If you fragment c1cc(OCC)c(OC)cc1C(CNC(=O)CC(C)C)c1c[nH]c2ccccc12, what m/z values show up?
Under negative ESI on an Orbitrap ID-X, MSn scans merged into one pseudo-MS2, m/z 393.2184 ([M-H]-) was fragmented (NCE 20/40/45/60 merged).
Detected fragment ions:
strong (>30%): 250.086 235.063 207.068 393.216 206.060 236.070
medium (5-30%): 178.066 41.998
